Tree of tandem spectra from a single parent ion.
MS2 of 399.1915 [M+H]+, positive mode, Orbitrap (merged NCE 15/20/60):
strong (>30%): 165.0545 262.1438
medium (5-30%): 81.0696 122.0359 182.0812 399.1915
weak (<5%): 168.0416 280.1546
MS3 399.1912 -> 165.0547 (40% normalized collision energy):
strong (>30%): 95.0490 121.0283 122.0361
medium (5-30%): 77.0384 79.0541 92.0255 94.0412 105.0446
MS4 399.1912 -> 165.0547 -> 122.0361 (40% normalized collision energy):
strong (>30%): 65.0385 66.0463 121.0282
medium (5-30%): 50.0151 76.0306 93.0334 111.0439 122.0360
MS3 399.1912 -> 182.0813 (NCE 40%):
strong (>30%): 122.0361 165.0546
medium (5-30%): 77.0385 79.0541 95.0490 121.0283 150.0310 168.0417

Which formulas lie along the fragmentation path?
C22H27N2O5+ -(C13H18N2O2)-> C9H9O3+ -(C2H3O)-> C7H6O2+
C22H27N2O5+ -(C13H15NO2)-> C9H12NO3+
{"formula": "C22H26N2O5", "smiles": "COc1cccc(C(=O)NC2CCCC(OC(=O)Nc3ccccc3)C2)c1OC"}
